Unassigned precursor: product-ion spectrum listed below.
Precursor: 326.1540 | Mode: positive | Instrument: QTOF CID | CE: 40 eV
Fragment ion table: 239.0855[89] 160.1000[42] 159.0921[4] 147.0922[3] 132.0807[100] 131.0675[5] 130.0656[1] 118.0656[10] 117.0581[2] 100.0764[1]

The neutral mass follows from [M+H]+ as 326.1540 - 1.0073 = 325.1467 Da.
Of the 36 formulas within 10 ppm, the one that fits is C15H23N3O3S (+2.2 ppm, RDBE 6).
Observed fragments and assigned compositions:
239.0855 C11H15N2O2S+, loss of C4H9NO
160.1000 C10H12N2+, loss of C5H12NO3S
159.0921 C10H11N2+, loss of C5H13NO3S
147.0922 C9H11N2+, loss of C6H13NO3S
132.0807 C9H10N+, loss of C6H14N2O3S
118.0656 C8H8N+, loss of C7H16N2O3S
Explained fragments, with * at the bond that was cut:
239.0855 *CN1CCN(S(C)(=O)=O)c2ccccc2C1
160.1000 *CN1CCN(*)c2ccccc2C1
159.0921 *CN1CCN(*)c2ccccc2C1
147.0922 *N1CCN(*)c2ccccc2C1
Compound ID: 3-(1-methanesulfonyl-2,3,4,5-tetrahydro-1H-1,4-benzodiazepin-4-yl)-N,N-dimethylpropanamide; molecular formula C15H23N3O3S; SMILES CN(C)C(=O)CCN1CCN(S(C)(=O)=O)c2ccccc2C1
